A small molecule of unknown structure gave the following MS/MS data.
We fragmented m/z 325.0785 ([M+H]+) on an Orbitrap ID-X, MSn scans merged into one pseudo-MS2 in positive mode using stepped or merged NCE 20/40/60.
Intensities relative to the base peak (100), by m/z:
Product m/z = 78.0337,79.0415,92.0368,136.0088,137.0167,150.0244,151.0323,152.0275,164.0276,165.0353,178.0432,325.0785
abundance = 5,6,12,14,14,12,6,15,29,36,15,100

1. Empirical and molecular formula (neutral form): C13H16N4O2S2
2. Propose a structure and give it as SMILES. O=S(=O)(C1CC1)N1CCN(c2nc3cnccc3s2)CC1
